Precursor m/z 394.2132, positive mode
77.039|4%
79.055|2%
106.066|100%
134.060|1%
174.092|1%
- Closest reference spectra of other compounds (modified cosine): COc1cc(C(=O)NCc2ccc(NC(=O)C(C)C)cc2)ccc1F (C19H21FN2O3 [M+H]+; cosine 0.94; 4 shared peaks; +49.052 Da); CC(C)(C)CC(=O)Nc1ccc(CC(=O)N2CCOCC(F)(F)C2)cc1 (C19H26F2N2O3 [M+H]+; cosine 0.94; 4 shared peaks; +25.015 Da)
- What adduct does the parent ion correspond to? [M+H]+
- Deduce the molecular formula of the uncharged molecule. C23H27N3O3
- Major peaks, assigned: 106.066 C7H8N+; 77.039 C6H5+
- Seeing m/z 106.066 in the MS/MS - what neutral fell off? C16H20N2O3
- Any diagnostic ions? 77.039 = phenyl
- SMILES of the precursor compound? C1CC1C(=O)Nc1ccc(CC(=O)Nc2ccc(CC(=O)NC(C)C)cc2)cc1
- Instrument: Bruker timsTOF Pro 2
- CE: 60 eV
- CCS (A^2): 194.9
